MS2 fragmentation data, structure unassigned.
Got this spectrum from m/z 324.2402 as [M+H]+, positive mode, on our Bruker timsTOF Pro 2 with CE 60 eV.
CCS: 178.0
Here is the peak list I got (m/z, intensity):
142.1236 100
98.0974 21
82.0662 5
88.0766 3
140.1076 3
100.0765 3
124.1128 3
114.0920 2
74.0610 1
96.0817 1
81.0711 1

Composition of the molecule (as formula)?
C16H29N5O2
SMILES:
Cc1n[nH]c(C)c1NC(=O)CN(C)CC1CCN(CCO)CC1
